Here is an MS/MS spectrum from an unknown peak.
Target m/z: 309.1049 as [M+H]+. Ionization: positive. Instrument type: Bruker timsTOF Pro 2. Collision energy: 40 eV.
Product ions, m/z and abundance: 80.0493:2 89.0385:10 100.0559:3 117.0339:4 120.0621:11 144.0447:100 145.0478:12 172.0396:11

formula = C15H14F2N2O3
smiles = O=C(c1cc2ccccc2c(=O)[nH]1)N1CC(F)(F)CC1CO
